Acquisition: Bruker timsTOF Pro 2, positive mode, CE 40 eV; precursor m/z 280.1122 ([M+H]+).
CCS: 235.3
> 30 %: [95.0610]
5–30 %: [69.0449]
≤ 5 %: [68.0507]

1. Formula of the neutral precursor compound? C13H17N3O2S
2. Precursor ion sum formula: C13H18N3O2S+
3. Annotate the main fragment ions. 95.0610 C5H7N2+; 69.0449 C3H5N2+
4. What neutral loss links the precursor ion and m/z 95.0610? C8H11NO2S
5. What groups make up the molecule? sulfonamide; benzene ring; pyrazole
6. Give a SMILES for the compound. CCc1ccccc1S(=O)(=O)NC(C)c1cc[nH]n1
